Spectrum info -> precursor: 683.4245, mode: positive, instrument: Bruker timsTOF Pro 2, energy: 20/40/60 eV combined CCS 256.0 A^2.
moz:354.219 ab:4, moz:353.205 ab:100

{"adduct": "[2M+Na]+", "formula": "C17H26N6O", "precursor_ion": "C34H52N12NaO2+", "fragments": "353.205 C17H26N6NaO+"}
